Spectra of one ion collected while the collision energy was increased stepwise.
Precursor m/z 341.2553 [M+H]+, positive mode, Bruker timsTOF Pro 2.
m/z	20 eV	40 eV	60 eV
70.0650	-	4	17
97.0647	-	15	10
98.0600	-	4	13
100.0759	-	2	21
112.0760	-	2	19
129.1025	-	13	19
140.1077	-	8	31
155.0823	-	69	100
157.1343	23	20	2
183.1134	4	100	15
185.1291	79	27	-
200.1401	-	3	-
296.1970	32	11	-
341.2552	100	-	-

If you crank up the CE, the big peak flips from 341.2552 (C17H33N4O3+) to 155.0823 (C7H11N2O2+).
Empirical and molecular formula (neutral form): C17H32N4O3. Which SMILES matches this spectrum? CN(C)C1(CNC(=O)N2CCC(N3CCOCC3)C2)CCOCC1.
